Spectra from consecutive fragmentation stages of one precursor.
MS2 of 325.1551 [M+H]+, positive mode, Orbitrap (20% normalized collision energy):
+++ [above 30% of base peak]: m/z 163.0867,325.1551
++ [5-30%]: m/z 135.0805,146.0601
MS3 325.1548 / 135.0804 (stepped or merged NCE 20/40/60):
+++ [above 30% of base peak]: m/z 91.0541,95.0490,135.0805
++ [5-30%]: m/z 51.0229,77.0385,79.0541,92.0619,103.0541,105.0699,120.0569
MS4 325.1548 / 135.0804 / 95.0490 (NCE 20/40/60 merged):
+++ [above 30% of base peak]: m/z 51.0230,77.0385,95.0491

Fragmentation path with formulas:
C19H21N2O3+, minus C10H10N2O2 gives C9H11O+, minus C3H4 gives C6H7O+
formula	C19H20N2O3
name	2-(3-methoxy-4-methylphenyl)-N-(1-oxo-1,2,3,4-tetrahydroisoquinolin-5-yl)acetamide
smiles	c12c(NC(=O)Cc3ccc(C)c(OC)c3)cccc1C(=O)NCC2
